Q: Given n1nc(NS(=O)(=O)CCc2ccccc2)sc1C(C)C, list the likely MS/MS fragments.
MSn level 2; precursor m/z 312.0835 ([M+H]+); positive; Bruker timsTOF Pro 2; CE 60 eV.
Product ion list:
77.039 100
105.070 75
79.054 59
103.055 45
Ion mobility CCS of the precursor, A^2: 165.2
